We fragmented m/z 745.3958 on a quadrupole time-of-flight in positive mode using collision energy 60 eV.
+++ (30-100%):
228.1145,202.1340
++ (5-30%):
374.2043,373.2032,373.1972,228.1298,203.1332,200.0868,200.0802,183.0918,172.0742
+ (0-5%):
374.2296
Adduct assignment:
[2M+H]+
What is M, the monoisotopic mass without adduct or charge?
372.1950
Formula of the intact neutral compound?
C23H24N4O
Which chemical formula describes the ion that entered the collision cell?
C46H49N8O2+
Inferred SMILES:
Cc1ccc2[nH]c(C(=O)N3CCC(c4c[nH]c5ncccc45)CC3)cc2c1C
